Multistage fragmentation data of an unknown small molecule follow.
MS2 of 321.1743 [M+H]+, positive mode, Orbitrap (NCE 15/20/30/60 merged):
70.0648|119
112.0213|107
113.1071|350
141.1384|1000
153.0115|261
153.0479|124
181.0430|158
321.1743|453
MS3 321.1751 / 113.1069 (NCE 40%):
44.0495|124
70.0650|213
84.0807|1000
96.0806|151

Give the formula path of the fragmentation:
C16H25N4OS+, minus C10H12N2OS gives C6H13N2+
{"formula": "C16H24N4OS", "smiles": "Cc1nsc(NC2CC2)c1C(=O)N1CCC(N2CCCC2)C1"}
